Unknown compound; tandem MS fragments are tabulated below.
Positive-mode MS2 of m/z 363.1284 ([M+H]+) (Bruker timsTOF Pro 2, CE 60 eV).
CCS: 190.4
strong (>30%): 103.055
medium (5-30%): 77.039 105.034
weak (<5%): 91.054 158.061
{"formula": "C20H18N4OS", "smiles": "Cc1nnc(SCc2ncc(-c3ccccc3)o2)n1Cc1ccccc1"}
